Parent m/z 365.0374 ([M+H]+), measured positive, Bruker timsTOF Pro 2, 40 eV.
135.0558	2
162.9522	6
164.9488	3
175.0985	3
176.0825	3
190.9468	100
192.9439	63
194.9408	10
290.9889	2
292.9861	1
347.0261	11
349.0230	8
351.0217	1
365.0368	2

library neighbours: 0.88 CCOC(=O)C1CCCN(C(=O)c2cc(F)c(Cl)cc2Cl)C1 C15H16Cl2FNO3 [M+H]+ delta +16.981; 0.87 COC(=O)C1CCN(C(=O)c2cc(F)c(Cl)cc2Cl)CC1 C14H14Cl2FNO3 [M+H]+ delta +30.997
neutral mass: 364.0294
formula: C16H11Cl2FN4O
precursor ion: C16H12Cl2FN4O+
smiles: Cc1nc(NC(=O)c2cc(F)c(Cl)cc2Cl)n(-c2ccccc2)n1
